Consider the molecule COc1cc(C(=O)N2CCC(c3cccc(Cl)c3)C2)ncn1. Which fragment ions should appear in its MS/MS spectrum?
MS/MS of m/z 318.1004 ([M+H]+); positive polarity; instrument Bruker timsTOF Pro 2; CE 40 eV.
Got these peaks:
109.040 999 C5H5N2O+
125.016 237 C7H6Cl+
128.062 132 C10H8+
129.070 492 C10H9+
130.078 770 C10H10+
137.035 497 C6H5N2O2+
165.047 229 C10H10Cl+
166.062 365 C7H8N3O2+
CCS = 176.4
